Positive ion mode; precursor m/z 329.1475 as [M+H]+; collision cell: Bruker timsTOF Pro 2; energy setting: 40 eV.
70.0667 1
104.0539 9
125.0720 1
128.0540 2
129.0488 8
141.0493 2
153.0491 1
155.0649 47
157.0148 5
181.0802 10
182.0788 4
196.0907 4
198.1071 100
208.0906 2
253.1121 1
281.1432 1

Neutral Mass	328.1392
Candidate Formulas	C17H23F2O2P (-0.5 ppm), C14H24N4OS2 (+3.3 ppm), C10H22ClFN6O3 (-7.2 ppm); 51 CHNOPSFCl formulas within 10 ppm
Formula	C14H24N4OS2
Fragments	198.1071 C9H16N3S+; 181.0802 C9H13N2S+; 155.0649 C7H11N2S+
Name	2-amino-1-[4-(4,5-dimethyl-1,3-thiazol-2-yl)piperazin-1-yl]-4-(methylsulfanyl)butan-1-one
Smiles	CSCCC(N)C(=O)N1CCN(c2nc(C)c(C)s2)CC1
